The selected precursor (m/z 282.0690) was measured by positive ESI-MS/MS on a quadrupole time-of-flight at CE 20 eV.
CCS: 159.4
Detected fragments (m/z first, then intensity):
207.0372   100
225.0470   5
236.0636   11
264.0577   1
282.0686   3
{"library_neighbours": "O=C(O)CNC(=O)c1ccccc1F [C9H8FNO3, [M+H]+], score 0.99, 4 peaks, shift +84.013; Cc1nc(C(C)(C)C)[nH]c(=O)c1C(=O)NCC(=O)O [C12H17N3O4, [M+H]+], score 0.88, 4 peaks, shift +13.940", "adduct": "[M+H]+", "formula": "C12H9F2N3O3", "precursor_ion": "C12H10F2N3O3+", "fragments": "236.0636 C11H8F2N3O+, 207.0372 C10H5F2N2O+", "smiles": "O=C(O)CNC(=O)c1ccn(-c2c(F)cccc2F)n1"}
